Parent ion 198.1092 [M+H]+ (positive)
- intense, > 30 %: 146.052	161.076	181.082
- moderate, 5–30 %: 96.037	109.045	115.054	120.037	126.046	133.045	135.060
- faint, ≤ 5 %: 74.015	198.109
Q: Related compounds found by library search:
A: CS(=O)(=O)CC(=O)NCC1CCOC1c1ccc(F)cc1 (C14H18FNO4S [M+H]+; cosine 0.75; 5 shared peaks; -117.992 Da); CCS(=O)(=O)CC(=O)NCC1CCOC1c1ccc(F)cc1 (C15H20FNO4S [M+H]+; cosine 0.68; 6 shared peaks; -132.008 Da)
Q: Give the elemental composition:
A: C11H13F2N
Q: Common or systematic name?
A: Mofegiline
Q: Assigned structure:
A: NCC(=CF)CCc1ccc(F)cc1
Q: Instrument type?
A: Orbitrap ID-X, MSn scans merged into one pseudo-MS2
Q: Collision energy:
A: NCE 15/20/40/60 merged
